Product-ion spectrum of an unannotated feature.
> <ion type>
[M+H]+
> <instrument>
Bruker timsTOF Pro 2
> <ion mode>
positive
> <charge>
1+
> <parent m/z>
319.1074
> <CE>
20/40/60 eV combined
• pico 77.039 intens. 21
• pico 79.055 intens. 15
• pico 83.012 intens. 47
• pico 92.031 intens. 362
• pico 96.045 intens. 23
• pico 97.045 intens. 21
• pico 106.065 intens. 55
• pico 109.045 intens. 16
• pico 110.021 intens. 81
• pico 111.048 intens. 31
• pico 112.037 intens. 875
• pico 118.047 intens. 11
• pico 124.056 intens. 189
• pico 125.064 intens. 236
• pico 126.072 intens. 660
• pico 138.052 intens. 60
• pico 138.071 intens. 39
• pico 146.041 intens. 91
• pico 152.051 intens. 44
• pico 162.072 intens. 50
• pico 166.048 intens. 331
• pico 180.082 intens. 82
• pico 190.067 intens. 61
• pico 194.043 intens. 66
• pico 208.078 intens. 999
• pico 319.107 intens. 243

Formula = C14H14F4N2O2
Smiles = Cc1ccc(NC(=O)C2CC(=O)N(CC(F)(F)F)C2)c(F)c1
Name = N-(2-fluoro-4-methylphenyl)-5-oxo-1-(2,2,2-trifluoroethyl)pyrrolidine-3-carboxamide
